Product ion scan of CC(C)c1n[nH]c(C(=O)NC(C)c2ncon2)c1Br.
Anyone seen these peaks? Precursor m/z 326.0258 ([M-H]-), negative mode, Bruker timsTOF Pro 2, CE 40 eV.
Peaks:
x 69.0091 | ab 100 | assignment C2HN2O-; x 78.9184 | ab 34 | assignment Br-; x 186.9823 | ab 12; x 186.9866 | ab 5 | assignment C6H8BrN2-; x 256.0060 | ab 8
CCS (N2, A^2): 189.9
